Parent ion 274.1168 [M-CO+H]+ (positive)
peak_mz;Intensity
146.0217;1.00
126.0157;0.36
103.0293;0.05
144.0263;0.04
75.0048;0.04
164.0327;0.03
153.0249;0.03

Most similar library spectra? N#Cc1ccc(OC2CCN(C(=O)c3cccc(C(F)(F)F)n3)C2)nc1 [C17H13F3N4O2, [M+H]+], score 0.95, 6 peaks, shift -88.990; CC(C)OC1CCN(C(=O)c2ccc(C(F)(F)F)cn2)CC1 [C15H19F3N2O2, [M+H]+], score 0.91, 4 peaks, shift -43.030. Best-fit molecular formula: C13H14F3N3O2. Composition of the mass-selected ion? C12H15F3N3O+. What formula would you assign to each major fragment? 153.0249 C7H3F2N2+; 146.0217 C6H3F3N+; 103.0293 C6H3N2+. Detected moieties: amide, lactam, pyridine, trifluoromethyl. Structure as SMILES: CC1C(=O)NCCCN1C(=O)c1cccc(C(F)(F)F)n1. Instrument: Bruker timsTOF Pro 2. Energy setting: 60 eV. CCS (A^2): 159.1.
